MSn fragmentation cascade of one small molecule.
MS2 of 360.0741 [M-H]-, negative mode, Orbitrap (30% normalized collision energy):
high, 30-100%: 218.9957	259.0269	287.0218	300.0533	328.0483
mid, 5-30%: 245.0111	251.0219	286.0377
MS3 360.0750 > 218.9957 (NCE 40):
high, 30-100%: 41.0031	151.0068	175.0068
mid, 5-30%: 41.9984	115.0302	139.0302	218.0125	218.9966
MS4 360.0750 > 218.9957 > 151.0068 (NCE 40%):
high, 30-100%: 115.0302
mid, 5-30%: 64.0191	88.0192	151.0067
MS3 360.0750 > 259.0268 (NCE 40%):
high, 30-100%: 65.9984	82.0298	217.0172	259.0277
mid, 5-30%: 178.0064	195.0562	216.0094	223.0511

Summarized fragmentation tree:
C17H15ClN3O4- -(C7H11NO2)-> C10H4ClN2O2-
formula	C17H16ClN3O4
smiles	COC(=O)c1c(NCc2c(C)noc2C)c2cccc(Cl)c2[nH]c1=O
